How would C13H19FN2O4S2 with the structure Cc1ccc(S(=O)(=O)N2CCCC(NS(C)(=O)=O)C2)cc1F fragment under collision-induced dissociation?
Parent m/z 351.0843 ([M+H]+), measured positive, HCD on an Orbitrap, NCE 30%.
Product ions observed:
Abundant:
173.007 [C7H6FO2S+] 202.033 [C8H9FNO2S+] 256.080 [C12H15FNO2S+]
Less abundant:
83.073 [C5H9N+] 127.055 137.051
Low abundance:
82.065 [C5H8N+] 109.045 [C7H6F+]
